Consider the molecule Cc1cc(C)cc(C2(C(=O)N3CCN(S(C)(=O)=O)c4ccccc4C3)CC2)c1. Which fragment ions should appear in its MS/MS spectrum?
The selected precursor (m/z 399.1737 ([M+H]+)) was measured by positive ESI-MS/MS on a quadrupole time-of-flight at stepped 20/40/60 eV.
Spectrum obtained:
strong at m/z 145.102.
medium at m/z 105.070 117.071 129.070 130.078 173.097 399.175.
weak at m/z 91.055 115.055 128.063 143.086.
Collision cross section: 191.6
